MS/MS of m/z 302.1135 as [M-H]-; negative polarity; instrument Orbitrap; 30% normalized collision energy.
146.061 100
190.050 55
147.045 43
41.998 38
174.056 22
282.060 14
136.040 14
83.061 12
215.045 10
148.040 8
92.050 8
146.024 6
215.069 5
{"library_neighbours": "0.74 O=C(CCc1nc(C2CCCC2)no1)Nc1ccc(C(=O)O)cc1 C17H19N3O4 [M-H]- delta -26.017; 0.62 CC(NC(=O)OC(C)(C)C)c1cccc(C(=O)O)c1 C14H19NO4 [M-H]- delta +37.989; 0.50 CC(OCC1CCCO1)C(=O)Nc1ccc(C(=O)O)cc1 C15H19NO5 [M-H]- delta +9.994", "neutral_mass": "303.1219", "formula": "C15H17N3O4", "diagnostic_ions": "41.998 = cyanate", "smiles": "CC(C)c1noc(CCC(=O)Nc2ccc(C(=O)O)cc2)n1"}
